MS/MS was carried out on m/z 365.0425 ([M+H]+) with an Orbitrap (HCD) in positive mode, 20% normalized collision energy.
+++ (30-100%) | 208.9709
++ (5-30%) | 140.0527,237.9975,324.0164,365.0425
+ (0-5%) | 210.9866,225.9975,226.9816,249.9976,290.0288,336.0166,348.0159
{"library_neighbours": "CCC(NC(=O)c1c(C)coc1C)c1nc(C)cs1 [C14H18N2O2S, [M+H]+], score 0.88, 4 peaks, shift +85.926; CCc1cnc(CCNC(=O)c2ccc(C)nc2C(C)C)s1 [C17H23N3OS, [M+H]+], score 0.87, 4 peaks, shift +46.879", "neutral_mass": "364.0357", "formula": "C15H17BrN4S", "fragments": "237.9975 C9H9BrN3+; 225.9975 C8H9BrN3+; 208.9709 C8H6BrN2+; 140.0527 C7H10NS+", "smiles": "Cc1nc(C)c(CCNCc2cn3ccc(Br)cc3n2)s1"}
